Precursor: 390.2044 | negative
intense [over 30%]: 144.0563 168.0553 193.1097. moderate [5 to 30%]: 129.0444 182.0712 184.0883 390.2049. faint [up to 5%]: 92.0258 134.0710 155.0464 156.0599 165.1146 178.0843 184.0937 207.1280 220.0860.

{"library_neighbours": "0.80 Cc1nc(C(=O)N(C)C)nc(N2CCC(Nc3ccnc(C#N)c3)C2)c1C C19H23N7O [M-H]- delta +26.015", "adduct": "[M-H]-", "candidate_formulas": "C21H33N3S2 (+0.2 ppm), C21H25N7O (-1.0 ppm), C18H31F2N3O2S (+3.0 ppm), C20H32ClF2NO2 (+6.9 ppm); 60 CHNOPSFCl formulas within 10 ppm", "formula": "C21H25N7O", "fragments": "193.1097 C9H13N4O-, 184.0883 C11H10N3-, 182.0712 C11H8N3-, 168.0553 C10H6N3-, 165.1146 C8H13N4-, 144.0563 C8H6N3-, 129.0444 C8H5N2-", "groups": "amide, pyridine, pyrrolidine, pyrimidine", "smiles": "Cc1nc(C(=O)N(C)C)nc(N2CCC(Nc3ccnc4ncccc34)C2)c1C", "instrument": "Bruker timsTOF Pro 2", "collision_energy": "40 eV", "ccs": "204.9"}
